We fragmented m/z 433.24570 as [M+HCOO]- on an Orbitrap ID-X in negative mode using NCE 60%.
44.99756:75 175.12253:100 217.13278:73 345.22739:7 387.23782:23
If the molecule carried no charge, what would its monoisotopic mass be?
388.2474
Possible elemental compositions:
C21H32N4O3 (+0.1 ppm), C14H32N10OS (-1.6 ppm), C17H36F3N2O2P (+2.2 ppm), C20H36O7 (+3.6 ppm), C20H37ClN2O3 (-4.6 ppm); 20 CHNOPSFCl formulas within 5 ppm
Molecular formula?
C21H32N4O3
Parent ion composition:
C22H33N4O5-
Suggested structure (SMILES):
CC(=O)Nc1ccc(C(=O)NCCCN2CCOCC2)c(N2CCCCC2)c1
Compound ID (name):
4-ACETAMIDO-N-[3-(MORPHOLIN-4-YL)PROPYL]-2-(PIPERIDIN-1-YL)BENZAMIDE
